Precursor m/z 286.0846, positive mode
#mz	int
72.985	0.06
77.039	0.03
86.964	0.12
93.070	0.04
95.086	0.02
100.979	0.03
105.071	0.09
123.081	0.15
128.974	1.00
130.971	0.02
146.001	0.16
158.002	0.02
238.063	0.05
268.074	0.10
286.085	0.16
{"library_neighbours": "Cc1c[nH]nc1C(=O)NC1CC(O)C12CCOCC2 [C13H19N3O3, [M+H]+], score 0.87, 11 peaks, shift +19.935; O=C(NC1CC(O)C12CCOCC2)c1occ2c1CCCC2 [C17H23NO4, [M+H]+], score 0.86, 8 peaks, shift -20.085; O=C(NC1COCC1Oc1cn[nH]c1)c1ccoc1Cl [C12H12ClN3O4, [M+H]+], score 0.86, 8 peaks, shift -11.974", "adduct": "[M+H]+", "formula": "C13H16ClNO4", "neutral_losses": "H2O (water) to 268.074", "smiles": "O=C(NC1CC(O)C12CCOCC2)c1ccoc1Cl", "name": "2-chloro-N-[(1R,3R)-3-hydroxy-7-oxaspiro[3.5]nonan-1-yl]furan-3-carboxamide", "instrument": "Bruker timsTOF Pro 2", "collision_energy": "20/40/60 eV combined", "ccs": "156.4"}
